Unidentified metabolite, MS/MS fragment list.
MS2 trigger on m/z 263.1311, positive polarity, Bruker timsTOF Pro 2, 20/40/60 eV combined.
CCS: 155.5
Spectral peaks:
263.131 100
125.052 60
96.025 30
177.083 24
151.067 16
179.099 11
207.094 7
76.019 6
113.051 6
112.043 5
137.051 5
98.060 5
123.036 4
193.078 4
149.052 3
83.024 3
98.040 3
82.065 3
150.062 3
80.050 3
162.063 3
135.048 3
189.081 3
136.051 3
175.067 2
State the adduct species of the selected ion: [M+H]+
Theoretical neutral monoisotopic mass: 262.1230
Fragment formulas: 179.099 C10H12FN2+, 177.083 C10H10FN2+, 151.067 C8H8FN2+, 125.052 C6H6FN2+, 96.025 C5H3FN+
Elemental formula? C13H15FN4O
SMILES: Cc1noc(C2CCN(c3ncccc3F)CC2)n1
